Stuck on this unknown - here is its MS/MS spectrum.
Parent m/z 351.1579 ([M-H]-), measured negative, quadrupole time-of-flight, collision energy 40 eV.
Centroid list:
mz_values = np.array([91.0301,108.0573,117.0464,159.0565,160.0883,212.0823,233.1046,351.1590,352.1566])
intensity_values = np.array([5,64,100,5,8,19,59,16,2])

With [M-H]- as the ion type, we get M = 351.1579 + 1.0073 = 352.1652.
Of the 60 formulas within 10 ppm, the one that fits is C18H20N6O2 (+1.1 ppm, RDBE 12).
Identify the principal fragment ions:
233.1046 C11H13N4O2-, loss of C7H6N2
212.0823 C12H10N3O-, loss of C6H9N3O
160.0883 C9H10N3-, loss of C9H9N3O2
159.0565 C9H7N2O-, loss of C9H12N4O
117.0464 C7H5N2-, loss of C11H14N4O2
108.0573 C5H6N3-, loss of C13H13N3O2
91.0301 C5H3N2-, loss of C13H16N4O2
Product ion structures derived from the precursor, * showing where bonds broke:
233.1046 *C(=O)NC1CCOCC1Nc1ccnc(C)n1
117.0464 *c1ccn2cncc2c1
108.0573 *Nc1ccnc(C)n1
91.0301 *c1ccnc(C)n1
In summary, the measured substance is Cc1nccc(NC2COCCC2NC(=O)c2ccn3cncc3c2)n1, of composition C18H20N6O2.
